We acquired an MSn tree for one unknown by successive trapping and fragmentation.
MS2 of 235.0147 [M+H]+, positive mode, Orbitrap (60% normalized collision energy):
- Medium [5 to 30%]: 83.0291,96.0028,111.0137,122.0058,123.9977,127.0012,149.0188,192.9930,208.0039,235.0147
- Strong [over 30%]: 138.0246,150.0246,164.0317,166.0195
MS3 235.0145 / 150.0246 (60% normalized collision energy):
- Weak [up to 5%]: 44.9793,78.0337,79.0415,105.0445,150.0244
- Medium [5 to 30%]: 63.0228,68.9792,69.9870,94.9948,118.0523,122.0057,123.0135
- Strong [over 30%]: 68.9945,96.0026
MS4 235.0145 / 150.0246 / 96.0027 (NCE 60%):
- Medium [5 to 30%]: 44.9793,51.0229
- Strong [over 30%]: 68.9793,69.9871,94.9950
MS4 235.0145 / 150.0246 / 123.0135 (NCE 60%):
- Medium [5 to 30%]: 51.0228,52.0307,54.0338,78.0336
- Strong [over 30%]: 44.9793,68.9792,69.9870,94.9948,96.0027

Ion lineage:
C8H6F3N2OS+, minus CF3O gives C7H6N2S+, minus C2H2N2 gives C5H4S+
C8H6F3N2OS+, minus CF3O gives C7H6N2S+, minus CHN gives C6H5NS+
Molecular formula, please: C8H5F3N2OS
SMILES: Nc1nc2ccc(OC(F)(F)F)cc2s1
Identity: riluzole
